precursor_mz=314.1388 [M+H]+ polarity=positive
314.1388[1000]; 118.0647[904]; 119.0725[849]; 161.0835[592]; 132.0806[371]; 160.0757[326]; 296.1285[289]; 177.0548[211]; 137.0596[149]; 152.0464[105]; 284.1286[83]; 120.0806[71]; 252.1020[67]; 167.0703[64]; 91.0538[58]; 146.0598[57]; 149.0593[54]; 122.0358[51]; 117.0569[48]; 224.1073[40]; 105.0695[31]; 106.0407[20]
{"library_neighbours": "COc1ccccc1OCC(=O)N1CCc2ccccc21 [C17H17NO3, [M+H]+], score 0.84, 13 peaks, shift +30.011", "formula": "C18H19NO4", "fragments": "161.0835 C10H11NO+, 119.0725 C8H9N+, 118.0647 C8H8N+", "smiles": "COc1cc(CO)ccc1OCC(=O)N1CCc2ccccc21", "instrument": "Orbitrap ID-X", "collision_energy": "merged NCE 15/20/30/60"}
